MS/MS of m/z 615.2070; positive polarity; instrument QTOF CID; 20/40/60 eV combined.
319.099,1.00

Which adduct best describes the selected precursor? [2M+Na]+
Monoisotopic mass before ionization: 296.1085
Proposed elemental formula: C13H14F2N4O2
